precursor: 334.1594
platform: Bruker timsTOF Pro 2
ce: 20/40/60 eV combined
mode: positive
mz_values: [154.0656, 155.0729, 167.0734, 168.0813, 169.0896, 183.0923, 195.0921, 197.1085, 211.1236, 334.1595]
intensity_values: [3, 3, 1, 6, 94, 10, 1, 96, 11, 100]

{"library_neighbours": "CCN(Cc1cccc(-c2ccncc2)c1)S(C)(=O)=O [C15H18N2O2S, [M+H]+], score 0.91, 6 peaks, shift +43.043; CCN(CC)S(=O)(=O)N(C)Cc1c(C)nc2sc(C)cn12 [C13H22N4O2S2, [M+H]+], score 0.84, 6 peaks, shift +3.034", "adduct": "[M+H]+", "candidate_formulas": "C13H26ClF2NO4 (+0.8 ppm), C15H17F2N7 (+2.3 ppm), C17H23N3O2S (+3.1 ppm), C12H23F4N3OS (+7.0 ppm); 46 CHNOPSFCl formulas within 10 ppm", "formula": "C17H23N3O2S", "rdbe": "8", "groups": "sulfonamide; benzene ring; pyridine", "smiles": "CCN(C)S(=O)(=O)N(CC)Cc1cccc(-c2ccncc2)c1"}
